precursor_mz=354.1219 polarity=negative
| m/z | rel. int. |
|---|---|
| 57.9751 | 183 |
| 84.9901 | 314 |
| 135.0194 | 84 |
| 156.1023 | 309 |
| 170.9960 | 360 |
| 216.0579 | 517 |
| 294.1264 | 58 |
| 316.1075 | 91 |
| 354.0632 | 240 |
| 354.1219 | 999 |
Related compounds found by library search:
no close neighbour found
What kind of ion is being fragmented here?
[M-H]-
Formulas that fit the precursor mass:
C10H14F5N9 (-0.2 ppm), C15H22N3O5P (-1.5 ppm), C16H22ClN3O4 (-2.0 ppm), C17H17N5O4 (+3.2 ppm); 34 CHNOPSFCl formulas within 5 ppm
MolecularFormula:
C16H22ClN3O4
Peak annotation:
316.1075 C13H19ClN3O4-, 294.1264 C16H21ClNO2-, 170.9960 C6H4ClN2O2-, 156.1023 C8H14NO2-, 135.0194 C6H3N2O2-
What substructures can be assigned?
amide; alcohol; tertiary amine; nitro; benzene ring; aryl chloride
Q: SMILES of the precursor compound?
CC(C(=O)Nc1cc([N+](=O)[O-])ccc1Cl)N(C)CC1CCCC1O
MS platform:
Orbitrap ID-X
CE:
merged NCE 20/30/60
